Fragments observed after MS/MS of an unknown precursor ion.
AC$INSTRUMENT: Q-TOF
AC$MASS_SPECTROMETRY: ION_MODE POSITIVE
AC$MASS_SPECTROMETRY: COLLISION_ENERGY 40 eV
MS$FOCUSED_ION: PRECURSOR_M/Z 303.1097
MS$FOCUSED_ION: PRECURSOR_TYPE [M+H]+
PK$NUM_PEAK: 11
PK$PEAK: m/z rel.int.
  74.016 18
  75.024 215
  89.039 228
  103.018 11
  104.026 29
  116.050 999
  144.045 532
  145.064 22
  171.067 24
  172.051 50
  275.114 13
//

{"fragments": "144.045 C9H6NO+, 116.050 C8H6N+, 89.039 C7H5+", "formula": "C14H14N4O4", "groups": "carboxylic acid, amide, benzene ring, morpholine", "smiles": "O=C(O)C1CN(C(=O)c2cccc(-n3ccnn3)c2)CCO1"}
